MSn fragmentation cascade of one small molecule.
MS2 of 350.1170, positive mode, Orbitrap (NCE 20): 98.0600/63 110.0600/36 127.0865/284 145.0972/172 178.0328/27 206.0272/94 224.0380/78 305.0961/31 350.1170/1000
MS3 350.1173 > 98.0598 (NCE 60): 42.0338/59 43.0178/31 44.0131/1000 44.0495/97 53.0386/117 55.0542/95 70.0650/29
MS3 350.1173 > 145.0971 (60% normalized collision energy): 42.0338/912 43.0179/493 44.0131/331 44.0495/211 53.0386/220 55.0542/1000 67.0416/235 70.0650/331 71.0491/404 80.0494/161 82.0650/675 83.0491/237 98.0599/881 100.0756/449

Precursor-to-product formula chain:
C16H20N3O4S+ -(C11H12N2O3S)-> C5H8NO+
C16H20N3O4S+ -(C10H7NO2S)-> C6H13N2O2+
1. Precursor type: [M+H]+
2. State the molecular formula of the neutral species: C16H19N3O4S
3. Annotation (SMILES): Cc1oc(-c2cccs2)nc1CC(=O)N1CCC(O)(C(N)=O)CC1
